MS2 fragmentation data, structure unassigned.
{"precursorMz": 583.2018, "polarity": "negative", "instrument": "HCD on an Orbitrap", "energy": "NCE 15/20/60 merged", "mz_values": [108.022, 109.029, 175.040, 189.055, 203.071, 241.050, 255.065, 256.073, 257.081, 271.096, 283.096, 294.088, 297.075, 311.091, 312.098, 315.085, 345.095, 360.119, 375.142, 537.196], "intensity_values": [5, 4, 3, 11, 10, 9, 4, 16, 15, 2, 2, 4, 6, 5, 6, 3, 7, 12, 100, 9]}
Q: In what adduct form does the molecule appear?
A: [M+HCOO]-
Q: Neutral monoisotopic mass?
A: 538.2050
Q: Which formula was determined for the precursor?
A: C27H35O14-
Q: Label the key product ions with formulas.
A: 375.142 C20H23O7-, 360.119 C19H20O7-, 257.081 C15H13O4-, 256.073 C15H12O4-, 189.055 C11H9O3-
Q: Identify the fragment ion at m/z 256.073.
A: C15H12O4-
Q: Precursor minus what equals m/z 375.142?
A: C7H12O7
Q: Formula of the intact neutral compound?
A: C26H34O12
Q: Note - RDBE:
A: 10
Q: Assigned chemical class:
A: Lignan glycosides
Q: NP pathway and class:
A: Shikimates and Phenylpropanoids / Lignans / Arylnaphthalene and aryltetralin lignans
Q: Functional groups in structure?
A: phenol; alcohol; methoxy; glycoside; benzene ring
Q: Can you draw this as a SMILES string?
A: c1c(C2c3cc(O)c(OC)cc3CC(O)(CO)C2CO)ccc(OC2OC(CO)C(O)C(O)C2O)c1OC
Q: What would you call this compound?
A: (+)-Cycloolivil glucoside
Q: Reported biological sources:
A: Stereospermum cylindricum
